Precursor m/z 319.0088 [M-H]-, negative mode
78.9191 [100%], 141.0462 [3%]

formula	C14H13BrN2O2
precursor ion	C14H12BrN2O2-
fragments	78.9191 Br-
groups	amide, benzene ring, pyridine, aryl bromide
smiles	C(=O)(Nc1nccc2cc(Br)ccc12)C1CCOC1
name	N-(6-bromoisoquinolin-1-yl)oxolane-3-carboxamide
instrument	Bruker timsTOF Pro 2
collision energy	60 eV
ccs	165.3
